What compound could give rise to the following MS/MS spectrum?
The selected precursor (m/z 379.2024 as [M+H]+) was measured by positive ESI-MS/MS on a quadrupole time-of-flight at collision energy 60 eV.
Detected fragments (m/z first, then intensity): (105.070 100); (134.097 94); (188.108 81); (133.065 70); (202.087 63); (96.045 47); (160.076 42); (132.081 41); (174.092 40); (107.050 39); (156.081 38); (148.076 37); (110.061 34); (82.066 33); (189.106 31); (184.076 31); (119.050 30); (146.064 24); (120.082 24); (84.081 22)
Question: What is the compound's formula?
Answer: C23H26N2O3
Question: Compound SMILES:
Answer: Cc1cccc(C)c1N1C(=O)CC(N2CCC(c3ccc(O)cc3)CC2)C1=O
